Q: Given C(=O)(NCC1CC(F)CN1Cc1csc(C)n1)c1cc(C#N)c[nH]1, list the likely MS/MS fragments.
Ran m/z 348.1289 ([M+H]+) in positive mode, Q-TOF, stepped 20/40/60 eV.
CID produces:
strong (>30%): 112.0220 348.1300 70.9954
medium (5-30%): 213.0859 230.0387
weak (<5%): 230.1129 330.1188 102.0715 204.0600
CCS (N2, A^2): 184.6
